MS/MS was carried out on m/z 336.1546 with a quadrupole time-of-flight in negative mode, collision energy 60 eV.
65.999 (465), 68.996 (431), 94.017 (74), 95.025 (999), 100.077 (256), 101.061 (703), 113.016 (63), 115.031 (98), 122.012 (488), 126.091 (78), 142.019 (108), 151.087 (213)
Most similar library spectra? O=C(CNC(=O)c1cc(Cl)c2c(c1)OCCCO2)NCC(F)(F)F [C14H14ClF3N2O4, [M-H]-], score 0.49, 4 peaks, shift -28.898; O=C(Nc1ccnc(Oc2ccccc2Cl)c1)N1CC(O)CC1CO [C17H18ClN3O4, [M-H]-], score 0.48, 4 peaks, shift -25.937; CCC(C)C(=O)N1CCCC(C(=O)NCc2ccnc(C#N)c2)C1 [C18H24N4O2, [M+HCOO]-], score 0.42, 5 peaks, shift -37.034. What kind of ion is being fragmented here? [M-H]-. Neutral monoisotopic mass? 337.1613. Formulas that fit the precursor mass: C17H24FN3OS (-1.6 ppm), C14H22F3N3O3 (+1.6 ppm), C19H25ClFNO (+3.0 ppm), C11H23N5O7 (+6.3 ppm), C13H28N3O3PS (+8.8 ppm); 37 CHNOPSFCl formulas within 10 ppm. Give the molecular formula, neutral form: C14H22F3N3O3. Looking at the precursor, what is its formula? C14H21F3N3O3-. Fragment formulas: 151.087 C8H11N2O-, 142.019 C5H3FN2O2-, 126.091 C7H12NO-, 100.077 C5H10NO-, 95.025 C4H3N2O-, 94.017 C4H2N2O-, 68.996 CF3-, 65.999 C3NO-. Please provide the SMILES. FC(F)(F)CNC(=O)CNC(=O)C1CCCN1C(=O)C(C)(C)C.
